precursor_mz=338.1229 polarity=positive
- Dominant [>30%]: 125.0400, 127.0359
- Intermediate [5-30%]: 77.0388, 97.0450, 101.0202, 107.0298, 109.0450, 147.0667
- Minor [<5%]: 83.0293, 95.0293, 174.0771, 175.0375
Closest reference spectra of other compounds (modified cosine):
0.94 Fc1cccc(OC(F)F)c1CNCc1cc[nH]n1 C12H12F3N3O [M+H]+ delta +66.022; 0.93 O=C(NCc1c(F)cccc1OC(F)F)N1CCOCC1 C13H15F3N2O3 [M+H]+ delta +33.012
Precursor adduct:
[M+H]+
Possible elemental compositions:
C15H14F3N5O (+1.7 ppm), C11H23Cl2F2N3O2 (+6.2 ppm), C10H21F2NO9 (-8.3 ppm), C17H17F2NO4 (+9.1 ppm); 58 CHNOPSFCl formulas within 10 ppm
Deduce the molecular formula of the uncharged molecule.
C15H14F3N5O
Deduced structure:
Cc1nc(NCc2c(F)cccc2OC(F)F)c2cnn(C)c2n1
Which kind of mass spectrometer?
Bruker timsTOF Pro 2
Collision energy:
60 eV
CCS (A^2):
169.3
